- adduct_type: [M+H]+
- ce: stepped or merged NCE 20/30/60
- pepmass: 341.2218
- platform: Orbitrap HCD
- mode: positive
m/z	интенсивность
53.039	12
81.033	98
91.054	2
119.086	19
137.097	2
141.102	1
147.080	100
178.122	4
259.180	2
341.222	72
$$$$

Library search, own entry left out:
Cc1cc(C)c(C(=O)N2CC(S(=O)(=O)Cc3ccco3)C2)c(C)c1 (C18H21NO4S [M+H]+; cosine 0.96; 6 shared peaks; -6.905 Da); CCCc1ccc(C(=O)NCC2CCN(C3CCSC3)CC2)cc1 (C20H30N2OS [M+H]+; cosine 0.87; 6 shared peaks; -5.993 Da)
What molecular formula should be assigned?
C21H28N2O2
Assigned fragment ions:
147.080 C10H11O+, 119.086 C9H11+, 81.033 C5H5O+
Degree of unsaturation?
9
Molecular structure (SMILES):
c1ccoc1CN1CCC(CNC(=O)c2c(C)cc(C)cc2C)CC1
